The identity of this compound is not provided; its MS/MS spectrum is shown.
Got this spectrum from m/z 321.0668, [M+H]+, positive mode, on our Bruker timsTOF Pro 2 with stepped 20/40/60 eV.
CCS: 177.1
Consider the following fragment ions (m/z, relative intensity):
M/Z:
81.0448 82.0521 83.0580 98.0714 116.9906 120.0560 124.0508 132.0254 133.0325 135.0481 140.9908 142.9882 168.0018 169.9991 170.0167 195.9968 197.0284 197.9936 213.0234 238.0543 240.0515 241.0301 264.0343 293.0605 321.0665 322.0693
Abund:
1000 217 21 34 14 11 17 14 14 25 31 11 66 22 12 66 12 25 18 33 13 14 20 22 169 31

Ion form [M+H]+; neutral M computed as 321.0668 - 1.0073 = 320.0595.
Mass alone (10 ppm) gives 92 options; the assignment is C13H10ClFN6O, error +2.1 ppm, RDBE 11.
Key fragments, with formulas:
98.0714 C4H8N3+, loss of C9H3ClFN3O
81.0448 C4H5N2+, loss of C9H6ClFN4O
These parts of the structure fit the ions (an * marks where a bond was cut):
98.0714 *NCc1ncc[nH]1
81.0448 *Cc1ncc[nH]1
Identified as O=C(NCc1ncc[nH]1)c1cn(-c2cccc(Cl)c2F)nn1 (molecular formula C13H10ClFN6O).
